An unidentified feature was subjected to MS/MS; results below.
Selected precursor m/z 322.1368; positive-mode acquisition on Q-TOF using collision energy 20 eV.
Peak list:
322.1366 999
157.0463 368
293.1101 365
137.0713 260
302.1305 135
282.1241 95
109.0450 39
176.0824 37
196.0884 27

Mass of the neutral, [M+H]+ basis: 322.1368 - 1.0073 = 321.1295 Da
Formula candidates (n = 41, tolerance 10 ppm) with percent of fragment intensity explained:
C11H23N5O2S2 +0.6 ppm, 75%
C7H19F3N7O2P +1.6 ppm, 77%
C16H17F2N3O2 +2.0 ppm, 93%
Given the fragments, C16H17F2N3O2 is the most plausible formula (+2.0 ppm; RDBE 9).
Key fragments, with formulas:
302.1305 C16H17FN3O2+, loss of hydrogen fluoride (FH)
293.1101 C15H15F2N2O2+, loss of CH3N
282.1241 C16H16N3O2+, loss of F2H2
157.0463 C8H7F2O+, loss of C8H11N3O
137.0713 C7H9N2O+, loss of C9H9F2NO
109.0450 C7H6F+, loss of C9H12FN3O2
Annotation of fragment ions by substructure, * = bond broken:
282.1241 *C(*)Oc1ccccc1Cn1cnc2c(c1=O)CCNCC2
157.0463 *Cc1ccccc1OC(F)F
Verdict: O=c1c2c(ncn1Cc1ccccc1OC(F)F)CCNCC2 (formula C16H17F2N3O2).
